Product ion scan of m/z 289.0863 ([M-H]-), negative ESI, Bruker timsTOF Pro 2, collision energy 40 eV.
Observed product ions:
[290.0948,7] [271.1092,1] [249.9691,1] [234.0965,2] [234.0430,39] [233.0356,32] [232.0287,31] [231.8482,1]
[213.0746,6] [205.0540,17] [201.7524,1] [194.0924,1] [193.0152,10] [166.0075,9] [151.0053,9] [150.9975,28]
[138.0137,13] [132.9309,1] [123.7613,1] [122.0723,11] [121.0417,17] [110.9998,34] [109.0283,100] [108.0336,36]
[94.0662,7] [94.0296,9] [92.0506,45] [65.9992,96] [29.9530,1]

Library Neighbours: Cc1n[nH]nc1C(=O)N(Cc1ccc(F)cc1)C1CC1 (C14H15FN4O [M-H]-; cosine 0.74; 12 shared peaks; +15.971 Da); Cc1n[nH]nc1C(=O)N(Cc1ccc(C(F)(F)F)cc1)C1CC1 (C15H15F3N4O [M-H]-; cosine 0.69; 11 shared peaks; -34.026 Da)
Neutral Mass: 290.0934
Formula: C14H15ClN4O
Fragments: 234.0430 C11H9ClN3O-, 233.0356 C11H8ClN3O-, 232.0287 C11H7ClN3O-, 110.9998 C6H4Cl-, 94.0296 C5H4NO-
Groups: amide; benzene ring; aryl chloride
Smiles: Clc1ccc(CN(C(=O)c2n[nH]nc2C)C2CC2)cc1
